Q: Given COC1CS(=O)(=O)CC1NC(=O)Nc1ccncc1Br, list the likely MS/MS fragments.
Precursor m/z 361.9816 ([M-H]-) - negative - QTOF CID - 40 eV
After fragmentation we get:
+++ (above 30% of base peak): 170.956 [C5H4BrN2-]
++ (5-30%): 91.030 [C5H3N2-]; 78.920 [Br-]
